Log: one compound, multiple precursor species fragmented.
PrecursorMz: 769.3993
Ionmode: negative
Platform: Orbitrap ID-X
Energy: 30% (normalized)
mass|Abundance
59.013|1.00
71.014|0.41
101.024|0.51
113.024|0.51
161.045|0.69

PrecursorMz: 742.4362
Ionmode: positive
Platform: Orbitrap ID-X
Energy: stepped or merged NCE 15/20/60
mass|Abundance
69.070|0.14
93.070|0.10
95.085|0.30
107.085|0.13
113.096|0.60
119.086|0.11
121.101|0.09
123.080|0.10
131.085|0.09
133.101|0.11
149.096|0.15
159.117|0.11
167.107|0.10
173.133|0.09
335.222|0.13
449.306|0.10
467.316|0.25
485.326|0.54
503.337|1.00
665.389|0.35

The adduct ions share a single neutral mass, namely 724.4011 from 769.3993 as [M+HCOO]-, 724.4024 from 742.4362 as [M+NH4]+.
1. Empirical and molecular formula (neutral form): C38H60O13
2. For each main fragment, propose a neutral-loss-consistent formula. from the [M+HCOO]- precursor, 161.045 C6H9O5-; 113.024 C5H5O3-; 101.024 C4H5O3-; 71.014 C3H3O2-; 59.013 C2H3O2-
3. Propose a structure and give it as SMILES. CC(=O)OC(C)(C)CCC(=O)C(C)(O)C1C(O)CC2(C)C3CC=C4C(CC(O)C(OC5OC(CO)C(O)C(O)C5O)C4(C)C)C3(C)C(=O)CC12C
